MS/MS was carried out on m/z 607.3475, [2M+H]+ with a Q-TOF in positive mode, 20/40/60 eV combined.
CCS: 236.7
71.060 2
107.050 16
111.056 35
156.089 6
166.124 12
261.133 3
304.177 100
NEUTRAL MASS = 303.1695
FORMULA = C15H21N5O2
FRAGMENTS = 304.177 C15H22N5O2+; 166.124 C10H16NO+; 156.089 C5H10N5O+; 107.050 C7H7O+
RDBE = 8
SMILES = CC(CCc1ccc(O)cc1)NC(=O)c1cn(CCN)nn1
